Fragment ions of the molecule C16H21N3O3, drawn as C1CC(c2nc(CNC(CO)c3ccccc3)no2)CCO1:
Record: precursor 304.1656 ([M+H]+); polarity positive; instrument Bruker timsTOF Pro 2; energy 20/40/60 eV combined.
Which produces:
strong (>30%): 184.1089 121.0653 103.0545 77.0386
medium (5-30%): 304.1661 91.0541 79.0543
weak (<5%): 150.0914
Ion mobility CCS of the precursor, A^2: 177.6
